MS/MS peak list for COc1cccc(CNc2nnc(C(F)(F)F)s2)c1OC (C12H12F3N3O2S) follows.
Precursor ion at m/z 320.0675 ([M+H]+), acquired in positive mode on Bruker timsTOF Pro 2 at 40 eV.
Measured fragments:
91.055 : 14.7, 135.045 : 13.6, 136.052 : 100.0, 151.076 : 6.0
